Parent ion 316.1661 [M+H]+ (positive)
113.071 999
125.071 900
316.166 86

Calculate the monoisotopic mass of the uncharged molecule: 315.1583. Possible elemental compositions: C10H27ClN5O2P (-0.8 ppm), C17H21N3O3 (+1.7 ppm), C14H22FN3O4 (-1.9 ppm), C12H22ClN7O (+4.4 ppm); 17 CHNOPSFCl formulas within 5 ppm. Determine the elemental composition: C17H21N3O3. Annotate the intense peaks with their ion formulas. 125.071 C6H9N2O+, 113.071 C5H9N2O+. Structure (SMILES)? COc1nn(C)cc1CNC(=O)C1(c2ccccc2)CC(O)C1. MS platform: Orbitrap ID-X. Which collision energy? 15% (normalized).
